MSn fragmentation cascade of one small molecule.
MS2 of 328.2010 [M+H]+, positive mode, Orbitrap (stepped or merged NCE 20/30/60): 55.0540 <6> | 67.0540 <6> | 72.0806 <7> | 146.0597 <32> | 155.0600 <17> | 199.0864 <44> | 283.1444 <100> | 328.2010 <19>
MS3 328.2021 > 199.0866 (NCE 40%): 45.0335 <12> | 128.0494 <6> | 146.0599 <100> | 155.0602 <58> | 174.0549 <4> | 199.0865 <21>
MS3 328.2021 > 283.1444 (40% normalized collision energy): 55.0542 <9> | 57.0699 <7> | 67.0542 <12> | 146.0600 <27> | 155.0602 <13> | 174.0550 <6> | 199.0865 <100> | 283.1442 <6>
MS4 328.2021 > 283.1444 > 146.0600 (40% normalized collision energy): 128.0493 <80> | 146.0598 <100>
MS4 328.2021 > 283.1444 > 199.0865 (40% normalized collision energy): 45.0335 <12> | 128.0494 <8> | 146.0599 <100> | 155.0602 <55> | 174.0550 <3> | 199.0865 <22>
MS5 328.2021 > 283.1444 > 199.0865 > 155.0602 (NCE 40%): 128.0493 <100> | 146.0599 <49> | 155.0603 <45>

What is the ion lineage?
C19H26N3O2+ -(C7H15NO)-> C12H11N2O+
C19H26N3O2+ -(C2H7N)-> C17H19N2O2+ -(C5H8O)-> C12H11N2O+ -(C2H4O)-> C10H7N2+
Best-fit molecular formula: C19H25N3O2
Predicted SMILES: c12ccccc1ccc(C(=O)N(CCN(C)C)C1CCOCC1)n2
